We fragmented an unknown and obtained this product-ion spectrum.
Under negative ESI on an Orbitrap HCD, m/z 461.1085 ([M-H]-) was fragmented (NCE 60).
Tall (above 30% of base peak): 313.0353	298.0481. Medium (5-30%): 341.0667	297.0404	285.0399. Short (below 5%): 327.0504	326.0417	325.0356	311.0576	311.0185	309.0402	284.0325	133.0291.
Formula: C22H22O11
Np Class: Shikimates and Phenylpropanoids / Flavonoids / Flavones
Name: Swertiajaponin
Smiles: COc1cc2oc(-c3ccc(O)c(O)c3)cc(=O)c2c(O)c1C1OC(CO)C(O)C(O)C1O
